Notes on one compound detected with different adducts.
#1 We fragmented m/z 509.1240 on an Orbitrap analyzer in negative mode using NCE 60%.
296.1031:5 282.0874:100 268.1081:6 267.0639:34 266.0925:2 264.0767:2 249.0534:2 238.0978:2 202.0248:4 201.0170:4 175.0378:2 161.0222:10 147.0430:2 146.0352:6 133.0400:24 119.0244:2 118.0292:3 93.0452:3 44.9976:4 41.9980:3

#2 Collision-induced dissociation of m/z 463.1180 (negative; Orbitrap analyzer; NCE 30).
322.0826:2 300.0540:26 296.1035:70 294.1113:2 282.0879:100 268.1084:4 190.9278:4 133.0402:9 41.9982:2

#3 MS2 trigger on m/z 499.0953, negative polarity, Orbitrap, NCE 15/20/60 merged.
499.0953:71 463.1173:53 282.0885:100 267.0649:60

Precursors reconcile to 464.1258 from 509.1240 as [M+HCOO]-, 464.1253 from 463.1180 as [M-H]-, 464.1259 from 499.0953 as [M+Cl]-.
{"formula": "C24H21ClN4O4", "fragments": "from the [M+Cl]- precursor, 463.1173 C24H20ClN4O4-, 282.0885 C15H12N3O3-", "smiles": "COc1ccc(Cn2c(=O)c3ncccc3n(CC(=O)NCc3ccccc3Cl)c2=O)cc1"}
